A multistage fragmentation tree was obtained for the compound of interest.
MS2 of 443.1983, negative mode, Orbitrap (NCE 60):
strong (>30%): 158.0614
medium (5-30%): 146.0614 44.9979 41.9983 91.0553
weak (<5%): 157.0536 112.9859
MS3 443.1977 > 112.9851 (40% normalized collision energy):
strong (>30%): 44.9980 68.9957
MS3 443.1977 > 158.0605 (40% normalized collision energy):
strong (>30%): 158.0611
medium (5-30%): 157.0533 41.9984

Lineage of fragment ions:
C27H27N2O4- -(C17H19NO3)-> C10H8NO-
Selected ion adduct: [M+HCOO]-
What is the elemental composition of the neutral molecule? C26H26N2O2
Putative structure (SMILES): CC(NC(=O)C(Cc1ccccc1)Cc1ccccc1)c1ccc2c(c1)CC(=O)N2
